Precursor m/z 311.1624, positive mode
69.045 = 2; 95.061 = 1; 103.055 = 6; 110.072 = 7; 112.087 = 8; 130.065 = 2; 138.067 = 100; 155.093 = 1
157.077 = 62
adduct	[M+H]+
formula	C16H18N6O
smiles	Cc1cc(NC(=O)NCc2ncc(-c3ccccc3)[nH]2)nn1C
instrument	Bruker timsTOF Pro 2
collision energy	40 eV
ccs	181.9
